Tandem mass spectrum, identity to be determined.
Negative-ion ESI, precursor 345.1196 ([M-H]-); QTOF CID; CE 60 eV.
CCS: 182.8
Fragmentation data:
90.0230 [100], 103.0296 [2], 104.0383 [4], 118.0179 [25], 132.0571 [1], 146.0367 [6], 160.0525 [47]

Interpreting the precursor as [M-H]- gives M = 345.1196 + 1.0073, i.e. 346.1269 Da.
Of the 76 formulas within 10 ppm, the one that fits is C17H19FN4OS (+1.5 ppm, RDBE 10).
Product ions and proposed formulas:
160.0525 C8H6N3O-, loss of C9H12FNS
146.0367 C7H4N3O-, loss of C10H14FNS
118.0179 C6H2N2O-, loss of C11H16FN2S
104.0383 C6H4N2-, loss of C11H14FN2OS
Portions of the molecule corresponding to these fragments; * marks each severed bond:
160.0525 *CN(C)C(=O)c1c[nH]c(C#N)c1
146.0367 *N(C)C(=O)c1c[nH]c(C#N)c1
118.0179 *C(=O)c1c[nH]c(C#N)c1
Match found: C17H19FN4OS / CN(CC1CC(F)CN1Cc1cccs1)C(=O)c1c[nH]c(C#N)c1
